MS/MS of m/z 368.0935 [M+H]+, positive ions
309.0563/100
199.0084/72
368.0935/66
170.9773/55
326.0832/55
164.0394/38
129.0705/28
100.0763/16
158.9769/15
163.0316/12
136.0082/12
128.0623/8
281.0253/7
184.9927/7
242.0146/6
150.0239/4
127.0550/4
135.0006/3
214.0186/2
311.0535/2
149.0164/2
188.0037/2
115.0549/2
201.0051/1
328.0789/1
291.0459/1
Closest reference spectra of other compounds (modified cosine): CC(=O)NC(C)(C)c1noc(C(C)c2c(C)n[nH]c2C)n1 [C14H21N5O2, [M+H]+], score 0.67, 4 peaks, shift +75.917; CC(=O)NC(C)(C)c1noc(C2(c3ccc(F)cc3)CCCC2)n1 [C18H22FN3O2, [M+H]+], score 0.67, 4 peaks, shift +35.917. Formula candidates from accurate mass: C21H18FNS2 (-0.7 ppm), C8H21Cl2FN7O2P (+1.9 ppm), C17H19Cl2N3O2 (+2.2 ppm), C13H11F2N7O4 (+5.9 ppm), C20H15ClFN3O (-6.9 ppm); 127 CHNOPSFCl formulas within 10 ppm. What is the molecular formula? C17H19Cl2N3O2. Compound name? N-(2-{5-[1-(3,4-dichlorophenyl)cyclobutyl]-1,2,4-oxadiazol-3-yl}propan-2-yl)acetamide. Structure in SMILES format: CC(=O)NC(C)(C)c1noc(C2(c3ccc(Cl)c(Cl)c3)CCC2)n1. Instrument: Bruker timsTOF Pro 2. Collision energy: stepped 20/40/60 eV. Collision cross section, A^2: 182.9.
